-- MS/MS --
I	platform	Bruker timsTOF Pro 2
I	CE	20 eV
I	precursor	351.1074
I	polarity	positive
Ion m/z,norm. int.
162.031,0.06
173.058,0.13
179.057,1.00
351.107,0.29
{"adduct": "[M+H]+", "formula": "C16H13F3N4O2", "fragments": "179.057 C7H7N4O2+, 173.058 C9H8F3+, 162.031 C7H4N3O2+", "smiles": "CC(NC(=O)c1cccn2c(=O)[nH]nc12)c1cccc(C(F)(F)F)c1"}
